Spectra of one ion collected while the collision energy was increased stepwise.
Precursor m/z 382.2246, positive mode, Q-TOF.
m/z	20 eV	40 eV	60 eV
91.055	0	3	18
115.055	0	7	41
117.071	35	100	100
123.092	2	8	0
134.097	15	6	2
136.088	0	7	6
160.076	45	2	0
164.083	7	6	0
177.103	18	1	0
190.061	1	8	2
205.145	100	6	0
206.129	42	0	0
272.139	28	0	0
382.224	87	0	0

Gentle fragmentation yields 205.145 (C11H17N4+) as the main ion, while stronger fragmentation makes 117.071 (C9H9+) the main ion.
{"adduct": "[M+H]+", "fragments": "272.139 C15H18N3O2+; 206.129 C11H16N3O+; 205.145 C11H17N4+; 177.103 C10H13N2O+; 160.076 C10H10NO+; 134.097 C9H12N+; 117.071 C9H9+; 115.055 C9H7+", "formula": "C21H27N5O2", "smiles": "CC1c2ccccc2CN1C(=O)NC1CCC(=O)NC1c1ccnn1C(C)C"}
